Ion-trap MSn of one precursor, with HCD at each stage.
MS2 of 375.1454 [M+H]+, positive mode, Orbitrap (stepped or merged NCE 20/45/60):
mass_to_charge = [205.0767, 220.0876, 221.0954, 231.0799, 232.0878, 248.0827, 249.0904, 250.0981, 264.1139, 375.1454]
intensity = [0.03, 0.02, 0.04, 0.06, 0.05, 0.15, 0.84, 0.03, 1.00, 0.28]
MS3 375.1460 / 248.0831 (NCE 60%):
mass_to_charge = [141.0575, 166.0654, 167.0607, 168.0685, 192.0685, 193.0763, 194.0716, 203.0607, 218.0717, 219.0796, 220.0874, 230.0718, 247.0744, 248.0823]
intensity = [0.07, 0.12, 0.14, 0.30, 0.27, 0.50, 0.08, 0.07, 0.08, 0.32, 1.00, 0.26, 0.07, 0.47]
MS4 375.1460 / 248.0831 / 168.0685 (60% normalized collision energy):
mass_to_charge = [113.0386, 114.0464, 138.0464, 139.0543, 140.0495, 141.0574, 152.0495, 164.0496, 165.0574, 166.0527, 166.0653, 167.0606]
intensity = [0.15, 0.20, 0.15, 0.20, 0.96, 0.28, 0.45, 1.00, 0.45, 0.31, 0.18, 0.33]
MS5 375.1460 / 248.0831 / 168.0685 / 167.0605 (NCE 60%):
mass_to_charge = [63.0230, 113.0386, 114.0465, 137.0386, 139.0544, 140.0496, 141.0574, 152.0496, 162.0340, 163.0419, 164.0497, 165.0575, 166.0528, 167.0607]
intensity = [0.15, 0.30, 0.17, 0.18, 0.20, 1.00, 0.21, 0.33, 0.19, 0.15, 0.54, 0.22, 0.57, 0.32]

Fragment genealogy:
C21H19N4O3+, minus C6H9NO2 gives C15H10N3O+, minus C4H2NO gives C11H8N2+, minus H gives C11H7N2+
FORMULA: C21H18N4O3
NAME: nmdpef
SMILES: COc1ccc2c(n1)c(CCNC(=O)c1ccco1)c1n2Cc2cccnc2-1
